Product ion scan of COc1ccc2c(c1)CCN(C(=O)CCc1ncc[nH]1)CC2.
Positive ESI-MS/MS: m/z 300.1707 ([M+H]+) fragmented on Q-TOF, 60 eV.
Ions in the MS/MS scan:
# abundant, above 30% of base peak
81.0450
# less abundant, 5-30%
91.0544, 95.0607, 117.0702, 119.0860, 123.0558, 134.0715, 149.0965
# low abundance, below 5%
103.0540, 115.0545
Ion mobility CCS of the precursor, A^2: 165.2
